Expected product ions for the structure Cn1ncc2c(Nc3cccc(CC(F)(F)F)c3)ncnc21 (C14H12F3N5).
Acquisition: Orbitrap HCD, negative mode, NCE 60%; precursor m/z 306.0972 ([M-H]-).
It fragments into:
mz,intensity,formula
41.014,4,
64.006,63,
65.014,63,
79.030,38,
90.009,6,
92.025,6,
148.062,4,C6H6N5-
179.042,5,
183.036,4,
199.048,23,
203.042,15,
223.048,100,
263.054,12,
286.090,5,C14H10F2N5-
290.065,34,C13H7F3N5-
306.097,6,C14H11F3N5-
